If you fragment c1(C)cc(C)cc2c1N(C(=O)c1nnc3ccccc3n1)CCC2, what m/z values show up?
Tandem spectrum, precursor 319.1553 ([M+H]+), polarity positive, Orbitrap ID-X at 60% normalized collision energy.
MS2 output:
161.1198	999
160.1120	853
146.0963	415
145.0885	102
160.0758	66
130.0398	51
132.0806	27
144.0807	27
188.1070	25
131.0727	22
102.0336	21
